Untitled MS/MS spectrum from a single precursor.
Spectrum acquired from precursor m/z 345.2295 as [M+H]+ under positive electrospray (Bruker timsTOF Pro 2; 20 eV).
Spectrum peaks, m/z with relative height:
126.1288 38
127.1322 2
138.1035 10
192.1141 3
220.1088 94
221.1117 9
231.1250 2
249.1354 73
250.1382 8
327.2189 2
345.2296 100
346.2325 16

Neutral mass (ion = [M+H]+): 345.2295 - 1.0073 = 344.2222 Da.
Elemental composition C19H28N4O2 (+2.9 ppm, RDBE 8), picked from 22 formulas within 10 ppm.
Interpretation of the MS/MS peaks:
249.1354 C12H17N4O2+, loss of C7H12
220.1088 C11H14N3O2+, loss of C8H15N
192.1141 C10H14N3O+, loss of C9H15NO
138.1035 C7H12N3+, loss of C12H17NO2
126.1288 C8H16N+, loss of C11H13N3O2
Structural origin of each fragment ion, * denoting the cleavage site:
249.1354 *N1CC(C(=O)Nc2[nH]nc(C3CC3)c2C)CC1=O
220.1088 *C(=O)CC(*)C(=O)Nc1[nH]nc(C2CC2)c1C
138.1035 *Nc1[nH]nc(C2CC2)c1C
126.1288 *CN(*)C1CCCCCC1
Our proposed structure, C1(c2n[nH]c(NC(=O)C3CC(=O)N(C4CCCCCC4)C3)c2C)CC1, matches the formula C19H28N4O2.
